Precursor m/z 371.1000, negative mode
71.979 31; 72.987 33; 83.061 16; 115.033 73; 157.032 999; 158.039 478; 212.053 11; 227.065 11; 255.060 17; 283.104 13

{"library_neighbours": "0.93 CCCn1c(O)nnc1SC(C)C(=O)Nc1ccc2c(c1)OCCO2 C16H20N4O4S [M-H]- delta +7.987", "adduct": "[M-H]-", "formula": "C15H18F2N4O3S", "smiles": "n1nc(SC(C)C(=O)Nc2ccc(OC(F)F)cc2)n(CCC)c1O", "name": "N-[4-(difluoromethoxy)phenyl]-2-[(5-hydroxy-4-propyl-4H-1,2,4-triazol-3-yl)sulfanyl]propanamide", "instrument": "Bruker timsTOF Pro 2", "collision_energy": "40 eV", "ccs": "187.8"}
